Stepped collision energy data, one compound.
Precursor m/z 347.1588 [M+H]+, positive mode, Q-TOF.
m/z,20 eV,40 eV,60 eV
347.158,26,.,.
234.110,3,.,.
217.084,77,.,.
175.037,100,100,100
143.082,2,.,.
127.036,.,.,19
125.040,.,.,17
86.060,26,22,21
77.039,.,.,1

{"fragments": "217.084 C11H12F3O+; 175.037 C8H6F3O+; 127.036 C7H5F2+; 86.060 C4H8NO+", "formula": "C16H21F3N2O3", "smiles": "CC(C)Oc1ccc(CNC(=O)C2COCCN2)c(C(F)(F)F)c1"}
